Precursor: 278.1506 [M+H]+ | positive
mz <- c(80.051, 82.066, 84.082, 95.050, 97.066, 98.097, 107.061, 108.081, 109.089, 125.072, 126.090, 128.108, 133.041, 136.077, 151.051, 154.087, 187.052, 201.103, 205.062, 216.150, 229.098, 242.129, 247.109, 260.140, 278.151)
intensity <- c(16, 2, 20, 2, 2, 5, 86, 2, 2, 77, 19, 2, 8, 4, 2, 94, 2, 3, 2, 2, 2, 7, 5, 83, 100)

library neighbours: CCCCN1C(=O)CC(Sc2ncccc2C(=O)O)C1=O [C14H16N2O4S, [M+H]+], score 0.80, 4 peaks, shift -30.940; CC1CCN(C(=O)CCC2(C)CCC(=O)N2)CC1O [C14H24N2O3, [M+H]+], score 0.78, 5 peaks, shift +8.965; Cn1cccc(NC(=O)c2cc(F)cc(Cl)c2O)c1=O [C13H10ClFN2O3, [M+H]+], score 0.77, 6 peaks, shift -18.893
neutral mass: 277.1426
candidate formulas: C11H20FN3O4 (-1.7 ppm), C14H19N3O3 (+2.5 ppm), C12H24NO4P (-3.5 ppm), C8H20N7O2P (+6.2 ppm), C9H19F4N3O2 (+7.2 ppm); 12 CHNOPSFCl formulas within 10 ppm
formula: C14H19N3O3
smiles: CN1CCCCC(C(=O)Nc2ncccc2CO)C1=O
instrument: Bruker timsTOF Pro 2
collision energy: 20/40/60 eV combined
ccs: 162.7
